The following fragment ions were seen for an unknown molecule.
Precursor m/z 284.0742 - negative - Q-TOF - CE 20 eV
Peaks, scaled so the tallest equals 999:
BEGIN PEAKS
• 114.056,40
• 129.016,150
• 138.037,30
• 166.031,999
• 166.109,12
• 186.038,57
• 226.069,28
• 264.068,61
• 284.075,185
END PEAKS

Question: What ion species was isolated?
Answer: [M-H]-
Question: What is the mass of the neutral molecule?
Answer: 285.0813
Question: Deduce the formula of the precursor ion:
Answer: C13H12F2NO4-
Question: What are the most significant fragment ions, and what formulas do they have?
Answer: 264.068 C13H11FNO4-, 186.038 C8H6F2NO2-, 166.031 C8H5FNO2-, 129.016 C6H3F2O-, 114.056 C5H8NO2-
Question: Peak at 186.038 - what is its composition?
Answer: C8H6F2NO2-
Question: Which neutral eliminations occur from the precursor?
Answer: FH (hydrogen fluoride) to 264.068
Question: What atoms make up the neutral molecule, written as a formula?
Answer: C13H13F2NO4
Question: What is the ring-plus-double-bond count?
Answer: 7
Question: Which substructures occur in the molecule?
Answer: carboxylic acid; amide; benzene ring; aryl fluoride
Question: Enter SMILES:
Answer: c1cc(OCC(=O)NC2CC(C(=O)O)C2)c(F)cc1F
